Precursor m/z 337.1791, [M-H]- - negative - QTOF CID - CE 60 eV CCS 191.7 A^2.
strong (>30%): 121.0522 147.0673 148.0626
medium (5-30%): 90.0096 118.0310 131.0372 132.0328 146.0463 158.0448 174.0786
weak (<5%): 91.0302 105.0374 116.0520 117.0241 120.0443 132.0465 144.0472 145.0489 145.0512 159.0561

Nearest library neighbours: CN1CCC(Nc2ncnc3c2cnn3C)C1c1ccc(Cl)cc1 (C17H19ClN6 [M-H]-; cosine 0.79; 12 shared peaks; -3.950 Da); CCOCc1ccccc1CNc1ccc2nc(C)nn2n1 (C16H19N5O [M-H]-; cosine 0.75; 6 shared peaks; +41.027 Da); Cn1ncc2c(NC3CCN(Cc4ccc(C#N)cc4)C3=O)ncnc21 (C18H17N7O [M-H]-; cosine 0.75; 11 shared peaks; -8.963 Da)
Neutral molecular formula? C18H22N6O
Identify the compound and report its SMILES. C1CN(c2cccc(OC)c2)CCC1Nc1ncnc2c1cnn2C
